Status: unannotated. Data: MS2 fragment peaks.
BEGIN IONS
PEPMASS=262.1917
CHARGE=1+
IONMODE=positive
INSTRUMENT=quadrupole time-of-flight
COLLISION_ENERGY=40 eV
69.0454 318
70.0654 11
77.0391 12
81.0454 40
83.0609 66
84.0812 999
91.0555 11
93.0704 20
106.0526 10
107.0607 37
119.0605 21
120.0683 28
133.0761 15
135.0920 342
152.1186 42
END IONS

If [M+H]+ is correct, the neutral compound is 262.1917 - 1.0073 = 261.1844 Da.
Within 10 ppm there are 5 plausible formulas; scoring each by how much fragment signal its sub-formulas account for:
C15H23N3O +1.2 ppm, 99%
C12H24FN3O2 -3.2 ppm, 71%
C13H28NO2P -5.1 ppm, 51%
C14H28ClNO -5.8 ppm, 51%
C8H20FN9 +7.1 ppm, 78%
C15H23N3O was retained as the molecular formula: +1.2 ppm, RDBE 6, best fragment agreement.
Can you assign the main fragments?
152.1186 C8H14N3+, loss of C7H10O
135.0920 C8H11N2+, loss of C7H13NO
107.0607 C6H7N2+, loss of C9H17NO
84.0812 C5H10N+, loss of C10H14N2O; tetrahydropyridinium (piperidine type)
83.0609 C4H7N2+, loss of C11H17NO
81.0454 C4H5N2+, loss of C11H19NO
69.0454 C3H5N2+, loss of C12H19NO
Suggested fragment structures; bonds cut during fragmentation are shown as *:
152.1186 *N1CCCCC1c1ncc[nH]1
135.0920 *CCCCC(*)c1ncc[nH]1
107.0607 *CCC(*)c1ncc[nH]1
84.0812 *C1CCCCN1*
Structure: O=C(CCC1CCC1)N1CCCCC1c1ncc[nH]1 (C15H23N3O).
